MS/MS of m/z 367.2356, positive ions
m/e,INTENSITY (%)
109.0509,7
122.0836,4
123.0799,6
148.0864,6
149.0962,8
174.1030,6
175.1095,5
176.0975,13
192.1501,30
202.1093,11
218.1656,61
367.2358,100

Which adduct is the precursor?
[M+H]+
Monoisotopic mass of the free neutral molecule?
366.2280
Possible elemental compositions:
C19H26N8 (+0.8 ppm), C23H30N2O2 (-6.6 ppm), C17H36Cl2N4 (-9.2 ppm); 33 CHNOPSFCl formulas within 10 ppm
What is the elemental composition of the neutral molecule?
C19H26N8
Assign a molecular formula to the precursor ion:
C19H27N8+
Does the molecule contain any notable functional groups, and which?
piperazine; pyrimidine
Compound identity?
2-butyl-4-methyl-6-(4-{5-methyl-[1,2,4]triazolo[1,5-a]pyrimidin-7-yl}piperazin-1-yl)pyrimidine
Annotated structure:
CCCCc1nc(C)cc(N2CCN(c3cc(C)nc4ncnn34)CC2)n1
Which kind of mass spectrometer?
Bruker timsTOF Pro 2
Which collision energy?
20/40/60 eV combined
Collision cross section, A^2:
198.1
